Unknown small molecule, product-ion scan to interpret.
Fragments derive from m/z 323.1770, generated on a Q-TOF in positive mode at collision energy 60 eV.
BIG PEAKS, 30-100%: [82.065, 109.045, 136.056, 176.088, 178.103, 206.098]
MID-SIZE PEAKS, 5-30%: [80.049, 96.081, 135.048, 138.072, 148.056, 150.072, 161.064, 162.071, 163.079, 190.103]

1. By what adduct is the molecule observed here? [M+H]+
2. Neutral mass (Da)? 322.1693
3. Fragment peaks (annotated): 206.098 C12H13FNO+, 178.103 C11H13FN+, 176.088 C11H11FN+, 148.056 C9H7FN+, 136.056 C8H7FN+, 109.045 C7H6F+, 96.081 C6H10N+, 82.065 C5H8N+
4. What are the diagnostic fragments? 109.045 = fluorobenzyl
5. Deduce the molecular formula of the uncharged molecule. C17H23FN2O3
6. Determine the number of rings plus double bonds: 7
7. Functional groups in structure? carboxylic acid; lactam; tertiary amine; benzene ring; aryl fluoride
8. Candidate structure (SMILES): CCCN(CC(=O)O)C1CCCN(c2ccc(F)cc2C)C1=O
